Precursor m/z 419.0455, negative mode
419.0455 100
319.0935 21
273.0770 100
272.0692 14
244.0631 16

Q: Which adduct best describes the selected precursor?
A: [M-H]-
Q: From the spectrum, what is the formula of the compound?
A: C22H14Cl2N4O
Q: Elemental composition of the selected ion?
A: C22H13Cl2N4O-
Q: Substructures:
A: amide; benzene ring; indole; pyrazole; aryl chloride
Q: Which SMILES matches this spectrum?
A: O=C(Nc1ccc2[nH]nc(-c3ccc4[nH]ccc4c3)c2c1)c1c(Cl)cccc1Cl
Q: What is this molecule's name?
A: MD2-TLR4-IN-1
Q: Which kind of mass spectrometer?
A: Orbitrap ID-X
Q: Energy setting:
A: merged NCE 20/45/60
